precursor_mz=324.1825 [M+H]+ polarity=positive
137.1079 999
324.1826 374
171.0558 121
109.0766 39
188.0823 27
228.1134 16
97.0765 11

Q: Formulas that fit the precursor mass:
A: C15H30FNOS2 (-0.2 ppm), C18H21N5O (+1.9 ppm), C17H25NO5 (+6.0 ppm), C15H27F2NO2S (+6.7 ppm); 22 CHNOPSFCl formulas within 10 ppm
Q: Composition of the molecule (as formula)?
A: C18H21N5O
Q: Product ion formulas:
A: 171.0558 C10H7N2O+; 137.1079 C8H13N2+; 109.0766 C6H9N2+
Q: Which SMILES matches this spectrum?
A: CCC(NC(=O)c1c[nH]nc1-c1ccccc1)c1cnn(CC)c1
Q: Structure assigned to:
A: N-[1-(1-ethyl-1H-pyrazol-4-yl)propyl]-3-phenyl-1H-pyrazole-4-carboxamide
Q: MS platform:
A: Bruker timsTOF Pro 2
Q: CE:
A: 20 eV
Q: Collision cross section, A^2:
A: 184.3
